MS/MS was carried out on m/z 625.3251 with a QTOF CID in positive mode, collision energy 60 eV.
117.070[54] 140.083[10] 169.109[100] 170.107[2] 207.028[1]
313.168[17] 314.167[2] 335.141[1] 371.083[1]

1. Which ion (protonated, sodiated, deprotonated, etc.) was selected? [2M+H]+
2. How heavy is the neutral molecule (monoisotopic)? 312.1586
3. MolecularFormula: C17H20N4O2
4. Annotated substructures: amide, benzene ring, piperidine
5. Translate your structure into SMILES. O=C(C1Cc2ccccc2C1)N1CCCC(c2nc(=O)[nH][nH]2)C1
6. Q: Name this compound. 5-[1-(2,3-dihydro-1H-indene-2-carbonyl)piperidin-3-yl]-2,3-dihydro-1H-1,2,4-triazol-3-one
